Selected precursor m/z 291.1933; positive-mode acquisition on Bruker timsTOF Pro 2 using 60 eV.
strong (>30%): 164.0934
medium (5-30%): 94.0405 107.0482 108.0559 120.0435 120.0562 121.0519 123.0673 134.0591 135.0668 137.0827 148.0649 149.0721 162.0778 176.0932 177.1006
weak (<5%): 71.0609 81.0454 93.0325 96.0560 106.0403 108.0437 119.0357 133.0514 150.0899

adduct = [M+H]+
formula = C14H22N6O
groups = amide; imidazole; pyrimidine
smiles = C(C(=O)NCC(C)(C)C)n1cnc2c(N(C)C)ncnc21
